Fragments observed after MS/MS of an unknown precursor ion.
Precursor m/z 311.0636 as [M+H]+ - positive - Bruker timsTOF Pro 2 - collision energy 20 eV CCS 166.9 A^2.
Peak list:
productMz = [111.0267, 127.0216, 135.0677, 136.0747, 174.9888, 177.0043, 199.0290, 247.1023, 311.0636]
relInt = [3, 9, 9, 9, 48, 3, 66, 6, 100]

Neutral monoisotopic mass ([M+H]+): 311.0636 - 1.0073 = 310.0563 Da
Accurate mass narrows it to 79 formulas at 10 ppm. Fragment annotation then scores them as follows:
C12H14N4O2S2 +1.6 ppm, 100%
C10H19N2O3PS2 -3.7 ppm, 100%
C11H19ClN2O2S2 -4.3 ppm, 100%
Fragment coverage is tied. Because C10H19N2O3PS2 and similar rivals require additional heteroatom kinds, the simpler C12H14N4O2S2 is chosen (+1.6 ppm; RDBE 8).
Major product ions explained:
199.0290 C6H7N4O2S+, loss of C6H8S
174.9888 C6H7O2S2+, loss of C6H8N4
135.0677 C6H7N4+, loss of C6H8O2S2
111.0267 C6H7S+, loss of C6H8N4O2S
The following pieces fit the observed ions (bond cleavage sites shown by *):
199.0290 *S(=O)(=O)Nc1c(C#N)c(C)nn1C
174.9888 *S(=O)(=O)c1cc(C)c(C)s1
135.0677 *Nc1c(C#N)c(C)nn1C
111.0267 *c1cc(C)c(C)s1
Pretty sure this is O=S(=O)(Nc1c(C#N)c(C)nn1C)c1cc(C)c(C)s1 - formula checks out as C12H14N4O2S2.
